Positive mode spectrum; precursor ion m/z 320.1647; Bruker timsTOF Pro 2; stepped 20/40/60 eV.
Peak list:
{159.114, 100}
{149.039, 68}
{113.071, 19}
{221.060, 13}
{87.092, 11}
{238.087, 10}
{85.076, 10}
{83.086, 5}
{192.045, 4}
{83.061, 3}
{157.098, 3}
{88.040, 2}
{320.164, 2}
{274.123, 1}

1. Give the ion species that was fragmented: [M+H]+
2. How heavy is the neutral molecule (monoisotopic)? 319.1566
3. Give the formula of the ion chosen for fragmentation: C13H26N3O4S+
4. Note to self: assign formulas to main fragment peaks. 238.087 C7H16N3O4S+, 221.060 C7H13N2O4S+, 159.114 C7H15N2O2+, 113.071 C5H9N2O+, 87.092 C4H11N2+, 85.076 C4H9N2+, 83.086 C6H11+
5. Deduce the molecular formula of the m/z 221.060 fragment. C7H13N2O4S+
6. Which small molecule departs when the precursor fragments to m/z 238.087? C6H10
7. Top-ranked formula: C13H25N3O4S
8. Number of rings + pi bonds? 3
9. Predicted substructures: sulfonamide; carbamate; piperazine
10. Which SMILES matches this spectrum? C1CCC(NS(=O)(=O)N2CCN(C(=O)OCC)CC2)CC1
